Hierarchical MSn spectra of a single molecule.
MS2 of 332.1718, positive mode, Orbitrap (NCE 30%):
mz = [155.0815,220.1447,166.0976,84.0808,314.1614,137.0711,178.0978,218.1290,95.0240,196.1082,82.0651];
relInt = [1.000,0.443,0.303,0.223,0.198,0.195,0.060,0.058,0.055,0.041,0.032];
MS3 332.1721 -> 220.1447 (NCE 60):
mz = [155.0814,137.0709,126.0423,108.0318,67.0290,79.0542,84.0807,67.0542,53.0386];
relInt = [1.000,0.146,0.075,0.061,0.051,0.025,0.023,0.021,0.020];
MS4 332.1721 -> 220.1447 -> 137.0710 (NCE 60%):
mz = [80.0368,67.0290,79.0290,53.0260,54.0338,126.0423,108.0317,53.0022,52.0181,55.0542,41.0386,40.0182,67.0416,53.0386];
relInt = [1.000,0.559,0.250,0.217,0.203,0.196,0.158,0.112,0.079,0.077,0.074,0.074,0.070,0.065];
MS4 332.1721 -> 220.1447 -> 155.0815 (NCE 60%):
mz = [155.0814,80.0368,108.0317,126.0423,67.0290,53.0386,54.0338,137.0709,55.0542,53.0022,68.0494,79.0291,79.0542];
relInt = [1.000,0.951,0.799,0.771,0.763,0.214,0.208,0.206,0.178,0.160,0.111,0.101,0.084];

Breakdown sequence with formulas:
C16H22N5O3+ -(C4H4N2O2)-> C12H18N3O+ -(C5H9N)-> C7H9N2O+
- Precursor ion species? [M+H]+
- What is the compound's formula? C16H21N5O3
- Output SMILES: CCCc1cc(C(=O)N2CCC(n3cc(C(=O)O)cn3)CC2)n[nH]1
